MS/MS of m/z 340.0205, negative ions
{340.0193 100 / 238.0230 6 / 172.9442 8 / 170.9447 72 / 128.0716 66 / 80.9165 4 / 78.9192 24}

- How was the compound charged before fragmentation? [M-H]-
- what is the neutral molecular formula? C14H16BrNO4
- Which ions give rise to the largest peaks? 170.9447 C6H4BrO-; 128.0716 C6H10NO2-; 78.9192 Br-
- Fragment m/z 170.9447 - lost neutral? C8H11NO3
- Do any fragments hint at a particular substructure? 78.9192 = bromide
- Groups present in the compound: carboxylic acid, amide, benzene ring, piperidine, aryl bromide
- Give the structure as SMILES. O=C(O)C1CCN(C(=O)COc2ccc(Br)cc2)CC1
- Instrument: Bruker timsTOF Pro 2
- Collision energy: 20/40/60 eV combined
- Collision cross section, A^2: 177.1
